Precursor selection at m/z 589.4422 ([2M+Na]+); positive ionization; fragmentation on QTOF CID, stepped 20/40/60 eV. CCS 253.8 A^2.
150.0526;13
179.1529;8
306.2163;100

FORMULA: C15H29N3O2
PRECURSOR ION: C30H58N6NaO4+
FRAGMENTS: 306.2163 C15H29N3NaO2+; 179.1529 C9H20N2Na+; 150.0526 C6H9NNaO2+
SMILES: CCN(CC)C1CCN(C(=O)NCC2CCCO2)CC1
